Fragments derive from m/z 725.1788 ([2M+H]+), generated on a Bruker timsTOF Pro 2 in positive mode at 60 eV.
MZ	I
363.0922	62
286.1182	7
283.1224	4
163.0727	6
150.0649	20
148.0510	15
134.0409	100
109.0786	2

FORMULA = C16H15FN4O3S
SMILES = CS(=O)(=O)N1CCc2c(ncn(Cc3ccc(F)cc3C#N)c2=O)C1
